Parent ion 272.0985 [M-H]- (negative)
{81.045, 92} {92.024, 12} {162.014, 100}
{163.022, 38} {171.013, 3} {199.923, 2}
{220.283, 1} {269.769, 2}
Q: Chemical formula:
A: C13H15N5S
Q: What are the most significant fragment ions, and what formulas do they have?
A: 163.022 C7H5N3S-; 162.014 C7H4N3S-; 81.045 C4H5N2-
Q: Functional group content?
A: thiophene, pyrazole, pyrimidine
Q: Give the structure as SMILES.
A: CCc1cc2c(NCCc3cc[nH]n3)ncnc2s1
Q: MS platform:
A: Bruker timsTOF Pro 2
Q: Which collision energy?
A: 60 eV
Q: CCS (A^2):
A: 186.1
